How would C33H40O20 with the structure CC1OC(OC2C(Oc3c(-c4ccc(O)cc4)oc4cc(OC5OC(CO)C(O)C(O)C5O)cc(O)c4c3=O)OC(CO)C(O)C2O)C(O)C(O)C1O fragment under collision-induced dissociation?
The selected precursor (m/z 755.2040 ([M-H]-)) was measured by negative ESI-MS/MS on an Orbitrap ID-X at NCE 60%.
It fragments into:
[285.0389 [10%]; 284.0309 [21%]; 283.0233 [100%]; 256.0355 [3%]; 255.0285 [68%]; 227.0339 [16%]; 211.0393 [2%]; 151.0034 [3%]]
